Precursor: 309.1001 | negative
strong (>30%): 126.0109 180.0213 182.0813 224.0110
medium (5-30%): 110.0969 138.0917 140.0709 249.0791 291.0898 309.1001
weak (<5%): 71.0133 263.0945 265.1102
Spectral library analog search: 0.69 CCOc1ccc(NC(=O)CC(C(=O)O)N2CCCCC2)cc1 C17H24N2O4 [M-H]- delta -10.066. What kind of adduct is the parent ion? [M-H]-. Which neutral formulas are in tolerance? C8H16ClFN8O2 (+1.6 ppm), C15H19ClN2O3 (-3.4 ppm), C16H22O2S2 (+4.0 ppm), C13H18ClF3N2O (+4.5 ppm); 22 CHNOPSFCl formulas within 5 ppm. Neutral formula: C15H19ClN2O3. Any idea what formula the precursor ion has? C15H18ClN2O3-. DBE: 7. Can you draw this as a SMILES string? O=C(CC(NC1CCCC1)C(=O)O)Nc1cccc(Cl)c1. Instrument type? Orbitrap ID-X. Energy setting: 30% (normalized).
